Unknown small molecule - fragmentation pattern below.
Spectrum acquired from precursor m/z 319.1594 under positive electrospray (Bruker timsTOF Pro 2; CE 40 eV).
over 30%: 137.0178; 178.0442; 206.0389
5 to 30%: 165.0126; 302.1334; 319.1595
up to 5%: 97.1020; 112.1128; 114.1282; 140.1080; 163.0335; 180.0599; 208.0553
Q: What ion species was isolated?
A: [M+H]+
Q: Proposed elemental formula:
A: C16H22N4OS
Q: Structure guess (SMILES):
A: Cc1nc(N)c2c(C)c(C(=O)N3CC(C)CC(C)C3)sc2n1
